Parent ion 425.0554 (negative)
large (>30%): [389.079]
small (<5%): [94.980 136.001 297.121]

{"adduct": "[M+Cl]-", "formula": "C16H17F3N2O4S", "fragments": "389.079 C16H16F3N2O4S-", "rdbe": "8", "smiles": "O=S(=O)(NCCC1=CCCCC1)c1ccc(-c2cc(C(F)(F)F)on2)o1", "name": "N-[2-(CYCLOHEX-1-EN-1-YL)ETHYL]-5-[5-(TRIFLUOROMETHYL)-1,2-OXAZOL-3-YL]FURAN-2-SULFONAMIDE", "instrument": "Orbitrap ID-X", "collision_energy": "NCE 15"}
